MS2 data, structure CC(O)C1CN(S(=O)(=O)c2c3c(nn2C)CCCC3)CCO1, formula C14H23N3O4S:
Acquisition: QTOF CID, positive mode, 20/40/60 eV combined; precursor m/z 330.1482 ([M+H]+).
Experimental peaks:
large (over 30%)	242.0966,330.1493
medium (5 to 30%)	93.0449,94.0653,112.0761,135.0919,137.1077,199.0538
